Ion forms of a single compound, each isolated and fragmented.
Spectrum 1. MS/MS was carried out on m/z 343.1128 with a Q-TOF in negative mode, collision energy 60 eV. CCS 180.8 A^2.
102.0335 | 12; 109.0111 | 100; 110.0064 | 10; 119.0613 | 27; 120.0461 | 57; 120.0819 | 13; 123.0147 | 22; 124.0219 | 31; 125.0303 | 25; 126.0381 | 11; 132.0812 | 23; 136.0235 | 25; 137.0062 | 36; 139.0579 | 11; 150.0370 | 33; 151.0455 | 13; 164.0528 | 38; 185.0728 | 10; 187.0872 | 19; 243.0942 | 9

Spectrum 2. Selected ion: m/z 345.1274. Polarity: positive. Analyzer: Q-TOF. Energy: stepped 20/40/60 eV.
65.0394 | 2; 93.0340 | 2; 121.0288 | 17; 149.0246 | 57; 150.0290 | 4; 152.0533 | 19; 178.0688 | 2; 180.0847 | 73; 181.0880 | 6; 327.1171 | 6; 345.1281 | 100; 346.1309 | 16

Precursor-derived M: 344.1201 from 343.1128 as [M-H]-, 344.1201 from 345.1274 as [M+H]+.
1. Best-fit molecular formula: C18H20N2O3S
2. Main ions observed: from the [M+H]+ precursor, 327.1171 C18H19N2O2S+; 180.0847 C10H14NS+; 152.0533 C8H10NS+; 149.0246 C8H5O3+; 121.0288 C7H5O2+
3. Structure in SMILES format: c1(C(=O)NCCCc2nc3c(s2)CCCC3)ccc(C(=O)O)cc1
